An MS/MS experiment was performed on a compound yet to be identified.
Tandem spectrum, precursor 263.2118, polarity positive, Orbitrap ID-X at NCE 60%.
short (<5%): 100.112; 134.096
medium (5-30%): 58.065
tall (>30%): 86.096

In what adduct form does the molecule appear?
[M]+
Provide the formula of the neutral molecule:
C16H27N2O+
Give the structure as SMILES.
CC[N+](CC)(CC)CC(=O)Nc1c(C)cccc1C
